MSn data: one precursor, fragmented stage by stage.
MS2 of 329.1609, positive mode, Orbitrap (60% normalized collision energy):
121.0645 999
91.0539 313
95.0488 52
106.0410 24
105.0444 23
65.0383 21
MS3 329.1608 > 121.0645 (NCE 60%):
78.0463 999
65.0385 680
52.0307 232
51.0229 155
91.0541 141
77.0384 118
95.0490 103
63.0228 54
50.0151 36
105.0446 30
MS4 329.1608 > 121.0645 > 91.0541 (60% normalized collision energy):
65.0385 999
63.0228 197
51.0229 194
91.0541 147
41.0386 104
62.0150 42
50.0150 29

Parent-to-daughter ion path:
C17H21N4O3+ -(C9H12N4O2)-> C8H9O+ -(CH2O)-> C7H7+
Identify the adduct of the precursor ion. [M+H]+
Best-fit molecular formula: C17H20N4O3
Canonical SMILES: n1cnc(N2CCOCC2)cc1C(=O)NCc1cccc(OC)c1
